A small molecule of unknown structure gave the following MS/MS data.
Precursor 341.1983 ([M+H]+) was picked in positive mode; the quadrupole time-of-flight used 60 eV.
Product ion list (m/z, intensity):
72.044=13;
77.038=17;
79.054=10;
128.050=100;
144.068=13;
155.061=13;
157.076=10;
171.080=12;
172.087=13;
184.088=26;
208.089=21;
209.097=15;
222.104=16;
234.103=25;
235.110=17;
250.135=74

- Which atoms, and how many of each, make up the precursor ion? C19H25N4O2+
- Which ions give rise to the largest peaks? 250.135 C16H16N3+, 234.103 C15H12N3+, 222.104 C14H12N3+, 184.088 C11H10N3+, 172.087 C10H10N3+, 155.061 C10H7N2+, 77.038 C6H5+, 72.044 C3H6NO+
- Indicative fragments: 77.038 = phenyl
- What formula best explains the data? C19H24N4O2
- Number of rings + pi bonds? 10
- Which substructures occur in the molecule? amide, alcohol, benzene ring, piperidine
- Give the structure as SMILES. CN(C)C(=O)CC1(O)CCCN(c2cnc(-c3ccccc3)cn2)C1
